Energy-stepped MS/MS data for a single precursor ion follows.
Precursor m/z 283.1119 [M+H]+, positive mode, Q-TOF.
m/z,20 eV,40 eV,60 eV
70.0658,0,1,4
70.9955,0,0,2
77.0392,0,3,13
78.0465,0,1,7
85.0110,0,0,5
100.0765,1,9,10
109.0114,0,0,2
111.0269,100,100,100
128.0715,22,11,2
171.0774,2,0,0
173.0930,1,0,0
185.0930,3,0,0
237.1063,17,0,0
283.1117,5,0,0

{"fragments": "237.1063 C12H17N2OS+; 128.0715 C6H10NO2+; 111.0269 C6H7S+", "formula": "C13H18N2O3S", "smiles": "c1(CNC(=O)CN2CCCC2C(=O)O)sccc1C"}
